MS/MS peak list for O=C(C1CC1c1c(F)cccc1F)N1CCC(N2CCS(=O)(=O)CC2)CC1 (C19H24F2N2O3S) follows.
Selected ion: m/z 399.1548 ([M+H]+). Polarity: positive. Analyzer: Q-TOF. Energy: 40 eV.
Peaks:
84.0815 13 C5H10N+
127.0360 12 C7H5F2+
133.0453 9 C9H6F+
153.0515 34 C9H7F2+
181.0466 100 C10H7F2O+
219.1165 2 C9H19N2O2S+
264.1202 9 C15H16F2NO+
